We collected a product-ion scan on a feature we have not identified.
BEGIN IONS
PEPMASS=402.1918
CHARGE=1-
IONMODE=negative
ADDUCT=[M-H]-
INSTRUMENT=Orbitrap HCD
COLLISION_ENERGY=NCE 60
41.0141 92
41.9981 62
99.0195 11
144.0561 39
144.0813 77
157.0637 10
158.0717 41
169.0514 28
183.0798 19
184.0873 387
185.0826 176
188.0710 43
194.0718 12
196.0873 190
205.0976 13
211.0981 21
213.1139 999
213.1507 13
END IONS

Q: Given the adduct [M-H]-, what is the neutral mass? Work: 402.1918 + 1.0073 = 403.1991 Da.
Mass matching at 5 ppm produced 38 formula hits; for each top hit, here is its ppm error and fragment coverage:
C21H24F3N5 +1.7 ppm, 94%
C18H26ClN9 -2.2 ppm, 94%
C23H25N5O2 -4.3 ppm, 99%
C14H27FN9O2P -4.6 ppm, 90%
Note: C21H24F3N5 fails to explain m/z 41.9981, but C23H25N5O2 accounts for it as CNO-.
Most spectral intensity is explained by C23H25N5O2; it sits at -4.3 ppm with RDBE 14.
Peak-by-peak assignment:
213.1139 C12H13N4-, loss of C11H11NO2
196.0873 C12H10N3-, loss of C11H14N2O2
188.0710 C11H10NO2-, loss of C12H14N4
185.0826 C10H9N4-, loss of C13H15NO2
184.0873 C11H10N3-, loss of C12H14N2O2
158.0717 C9H8N3-, loss of C14H16N2O2
144.0813 C10H10N-, loss of C13H14N4O2
41.9981 CNO-, loss of C22H24N4O; cyanate
41.0141 CHN2-, loss of C22H23N3O2
Fragment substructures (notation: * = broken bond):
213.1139 *N1CCCC1c1nc(-c2ccccc2)n[nH]1
196.0873 *CCCC(*)c1nc(-c2ccccc2)n[nH]1
188.0710 *C(=O)CNC(=O)c1cc(C)cc(C)c1
184.0873 *CCC(*)c1nc(-c2ccccc2)n[nH]1
Compound: 3,5-dimethyl-N-{2-oxo-2-[2-(3-phenyl-1H-1,2,4-triazol-5-yl)pyrrolidin-1-yl]ethyl}benzamide. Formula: C23H25N5O2. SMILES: Cc1cc(C)cc(C(=O)NCC(=O)N2CCCC2c2nc(-c3ccccc3)n[nH]2)c1.
